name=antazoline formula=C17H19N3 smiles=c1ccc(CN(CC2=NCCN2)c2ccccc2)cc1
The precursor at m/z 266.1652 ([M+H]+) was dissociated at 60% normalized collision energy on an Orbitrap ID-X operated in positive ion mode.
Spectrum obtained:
-----
mass=72.0804; abundance=3
mass=91.0537; abundance=100; annotation=C7H7+
mass=194.0838; abundance=3
mass=195.0915; abundance=11
-----
